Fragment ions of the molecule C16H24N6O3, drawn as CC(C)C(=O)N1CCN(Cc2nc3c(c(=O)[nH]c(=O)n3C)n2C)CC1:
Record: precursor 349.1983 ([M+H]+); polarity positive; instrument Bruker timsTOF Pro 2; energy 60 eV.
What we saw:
# LARGE, over 30%
69.045	81.045 [C4H5N2+]	121.040	122.072	150.067	175.062 [C8H7N4O+]	193.071 [C8H9N4O2+]
# MEDIUM, 5 to 30%
120.056
Ion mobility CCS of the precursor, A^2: 180.9
